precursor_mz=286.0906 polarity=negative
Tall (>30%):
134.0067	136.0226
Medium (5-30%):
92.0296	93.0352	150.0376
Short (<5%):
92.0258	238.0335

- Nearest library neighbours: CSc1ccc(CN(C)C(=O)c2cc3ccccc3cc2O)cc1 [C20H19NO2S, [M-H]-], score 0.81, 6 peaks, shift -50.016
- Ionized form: [M-H]-
- Molecular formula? C16H17NO2S
- Write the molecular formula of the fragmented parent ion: C16H16NO2S-
- Resolved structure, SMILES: CSc1ccc(CN(C)C(=O)c2ccccc2O)cc1
- Instrument: Bruker timsTOF Pro 2
- Energy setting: 60 eV
- Collision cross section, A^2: 172.4
